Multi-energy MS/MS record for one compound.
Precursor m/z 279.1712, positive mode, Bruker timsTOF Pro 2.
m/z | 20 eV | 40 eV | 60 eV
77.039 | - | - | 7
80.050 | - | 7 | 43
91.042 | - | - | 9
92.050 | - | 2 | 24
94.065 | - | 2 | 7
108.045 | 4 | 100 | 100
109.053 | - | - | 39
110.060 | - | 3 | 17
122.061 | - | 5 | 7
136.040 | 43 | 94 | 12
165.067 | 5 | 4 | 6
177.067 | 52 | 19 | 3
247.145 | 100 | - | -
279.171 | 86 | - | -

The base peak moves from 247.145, C14H19N2O2+, at the lowest energy to 108.045, C6H6NO+, at the highest.
ADDUCT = [M+H]+
FRAGMENTS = 247.145 C14H19N2O2+, 177.067 C9H9N2O2+, 136.040 C7H6NO2+, 110.060 C6H8NO+, 109.053 C6H7NO+, 108.045 C6H6NO+, 92.050 C6H6N+, 80.050 C5H6N+
FORMULA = C15H22N2O3
NAME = 4-[3-(methoxymethyl)azepane-1-carbonyl]-6-methylpyridin-2-ol
SMILES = Oc1cc(C(=O)N2CCCCC(COC)C2)cc(C)n1
